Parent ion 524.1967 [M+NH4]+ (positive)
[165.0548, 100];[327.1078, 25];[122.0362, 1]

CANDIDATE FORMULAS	C22H29ClF2N2O7 (-0.5 ppm), C21H30O14 (-1.3 ppm), C20H29Cl2F5N4O (-1.9 ppm); 221 CHNOPSFCl formulas within 5 ppm
FORMULA	C21H30O14
CLASS	Carbohydrates and carbohydrate conjugates
SMILES	COc1cc(O)cc(C)c1C(=O)OC1C(CO)OC(OC2C(O)C(O)C(O)C(O)C2O)C(O)C1O
INSTRUMENT	Orbitrap ID-X
COLLISION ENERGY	stepped or merged NCE 15/20/60
